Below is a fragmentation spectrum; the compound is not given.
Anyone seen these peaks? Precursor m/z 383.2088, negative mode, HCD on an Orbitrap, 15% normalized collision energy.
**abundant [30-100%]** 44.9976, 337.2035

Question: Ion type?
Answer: [M+HCOO]-
Question: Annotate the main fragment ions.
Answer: 337.2035 C20H25N4O-
Question: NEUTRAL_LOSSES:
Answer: CH2O2 (formic acid from the adduct) to 337.2035
Question: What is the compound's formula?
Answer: C20H26N4O
Question: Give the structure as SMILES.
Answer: Cc1nc(N2CCCC2)nc(C)c1NC(=O)CCCc1ccccc1
